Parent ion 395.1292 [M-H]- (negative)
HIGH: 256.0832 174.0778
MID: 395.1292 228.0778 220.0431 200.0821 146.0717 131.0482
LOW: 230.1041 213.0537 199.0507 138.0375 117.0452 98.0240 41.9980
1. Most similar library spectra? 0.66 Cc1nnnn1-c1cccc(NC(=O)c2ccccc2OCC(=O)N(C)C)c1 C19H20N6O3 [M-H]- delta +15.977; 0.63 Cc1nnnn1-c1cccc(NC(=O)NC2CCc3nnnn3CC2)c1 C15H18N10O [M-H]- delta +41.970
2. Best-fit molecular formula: C19H20N6O2S
3. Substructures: amide; benzene ring; thiophene
4. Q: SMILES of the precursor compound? c1(NC(=O)CCC(=O)N2CCc3sccc3C2)cccc(-c2nnnn2C)c1
5. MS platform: Orbitrap ID-X
6. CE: NCE 30
